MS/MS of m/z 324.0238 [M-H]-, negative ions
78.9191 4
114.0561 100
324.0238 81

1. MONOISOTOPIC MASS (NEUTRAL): 325.0314
2. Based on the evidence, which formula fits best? C14H16BrNO3
3. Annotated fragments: 114.0561 C5H8NO2-; 78.9191 Br-
4. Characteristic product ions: 78.9191 = bromide
5. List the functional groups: carboxylic acid, amide, benzene ring, pyrrolidine, aryl bromide
6. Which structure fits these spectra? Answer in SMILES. O=C(O)C1CCCN1C(=O)CCc1cccc(Br)c1
7. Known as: (2R)-1-[3-(3-bromophenyl)propanoyl]pyrrolidine-2-carboxylic acid
8. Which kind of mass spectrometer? Bruker timsTOF Pro 2
9. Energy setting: 20 eV
10. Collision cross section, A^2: 169.7
